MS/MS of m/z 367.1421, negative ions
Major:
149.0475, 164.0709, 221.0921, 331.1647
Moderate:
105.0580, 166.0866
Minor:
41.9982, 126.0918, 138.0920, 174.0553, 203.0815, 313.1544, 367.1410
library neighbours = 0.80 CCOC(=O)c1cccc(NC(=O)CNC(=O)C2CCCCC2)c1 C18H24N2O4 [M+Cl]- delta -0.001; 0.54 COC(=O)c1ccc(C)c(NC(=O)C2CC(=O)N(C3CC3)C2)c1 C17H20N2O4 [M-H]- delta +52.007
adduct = [M+Cl]-
formula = C18H24N2O4
fragments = 331.1647 C18H23N2O4-; 221.0921 C11H13N2O3-; 164.0709 C9H10NO2-
rdbe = 8
smiles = COC(=O)c1ccc(NC(=O)CNC(=O)C2CCCCC2)c(C)c1
name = Methyl 4-(2-(cyclohexanecarboxamido)acetamido)-3-methylbenzoate
instrument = Orbitrap ID-X, MSn scans merged into one pseudo-MS2
collision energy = stepped or merged NCE 15/20/40/60
